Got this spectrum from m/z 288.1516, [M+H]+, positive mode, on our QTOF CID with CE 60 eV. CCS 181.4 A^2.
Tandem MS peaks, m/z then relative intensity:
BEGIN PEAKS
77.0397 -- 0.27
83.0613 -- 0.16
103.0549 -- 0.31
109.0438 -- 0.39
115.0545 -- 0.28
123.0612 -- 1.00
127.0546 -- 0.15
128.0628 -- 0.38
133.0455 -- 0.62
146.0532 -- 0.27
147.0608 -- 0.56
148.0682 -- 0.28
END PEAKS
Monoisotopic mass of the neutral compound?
287.1434
Report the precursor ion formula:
C16H19FN3O+
Give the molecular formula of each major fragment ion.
147.0608 C10H8F+, 133.0455 C9H6F+, 123.0612 C8H8F+, 115.0545 C9H7+, 109.0438 C7H6F+
Suggest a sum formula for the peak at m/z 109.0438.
C7H6F+
Neutral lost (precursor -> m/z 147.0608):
C6H11N3O
Which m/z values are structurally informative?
109.0438 = fluorobenzyl
Best-fit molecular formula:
C16H18FN3O
Unsaturation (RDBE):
9
What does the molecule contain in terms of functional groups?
amide, benzene ring, pyrazole, aryl fluoride
Best-matching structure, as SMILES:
Cc1cc(C(NC(=O)c2cn[nH]c2C)C2CC2)ccc1F
